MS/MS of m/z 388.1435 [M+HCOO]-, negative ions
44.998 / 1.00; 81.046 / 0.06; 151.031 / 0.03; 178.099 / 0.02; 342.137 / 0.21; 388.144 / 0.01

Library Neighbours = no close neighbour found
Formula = C17H18FN5O2
Precursor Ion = C18H19FN5O4-
Fragments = 342.137 C17H17FN5O2-; 151.031 C7H4FN2O-; 81.046 C4H5N2-
Rdbe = 11
Groups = amide; benzene ring; piperidine; pyrazole; aryl fluoride
Smiles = Cn1cc(C(=O)NC2CCN(c3nc4c(F)cccc4o3)CC2)cn1
Instrument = Orbitrap ID-X, MSn scans merged into one pseudo-MS2
Collision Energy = merged NCE 15/20/40/60
